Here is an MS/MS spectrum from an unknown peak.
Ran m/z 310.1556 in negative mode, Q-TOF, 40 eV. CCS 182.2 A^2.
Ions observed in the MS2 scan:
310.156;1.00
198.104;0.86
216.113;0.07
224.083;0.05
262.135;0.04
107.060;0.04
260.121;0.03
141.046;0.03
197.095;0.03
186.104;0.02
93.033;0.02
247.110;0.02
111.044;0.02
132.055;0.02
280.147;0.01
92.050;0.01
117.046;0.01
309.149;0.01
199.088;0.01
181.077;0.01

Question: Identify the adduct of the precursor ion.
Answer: [M-H]-
Question: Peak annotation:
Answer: 224.083 C13H10N3O-, 216.113 C12H14N3O-, 198.104 C12H12N3-
Question: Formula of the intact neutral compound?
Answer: C18H21N3O2
Question: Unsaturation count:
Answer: 10
Question: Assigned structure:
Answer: O=C(Nc1cc(C2CC2)nn1-c1ccccc1)C1CCOCC1
